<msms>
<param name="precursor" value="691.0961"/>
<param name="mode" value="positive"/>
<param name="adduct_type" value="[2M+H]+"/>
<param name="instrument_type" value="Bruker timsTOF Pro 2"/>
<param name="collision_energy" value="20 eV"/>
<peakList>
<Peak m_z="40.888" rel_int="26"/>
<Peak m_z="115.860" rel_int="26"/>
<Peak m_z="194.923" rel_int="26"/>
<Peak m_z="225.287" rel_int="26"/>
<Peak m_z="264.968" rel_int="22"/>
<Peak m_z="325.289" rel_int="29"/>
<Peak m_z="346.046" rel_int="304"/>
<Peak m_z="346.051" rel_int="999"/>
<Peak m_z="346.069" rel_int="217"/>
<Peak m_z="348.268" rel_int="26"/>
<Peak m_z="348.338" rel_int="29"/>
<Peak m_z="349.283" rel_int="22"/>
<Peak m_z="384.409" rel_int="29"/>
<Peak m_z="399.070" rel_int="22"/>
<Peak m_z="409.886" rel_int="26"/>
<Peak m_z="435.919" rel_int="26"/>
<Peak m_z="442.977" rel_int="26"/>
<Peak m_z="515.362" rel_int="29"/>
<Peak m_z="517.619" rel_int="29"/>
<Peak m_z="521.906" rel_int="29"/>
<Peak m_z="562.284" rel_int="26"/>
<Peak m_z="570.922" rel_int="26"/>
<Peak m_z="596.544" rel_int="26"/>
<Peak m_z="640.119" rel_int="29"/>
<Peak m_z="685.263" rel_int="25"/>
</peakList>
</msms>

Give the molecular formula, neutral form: C14H16ClNO5S
Formula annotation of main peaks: 346.051 C14H17ClNO5S+
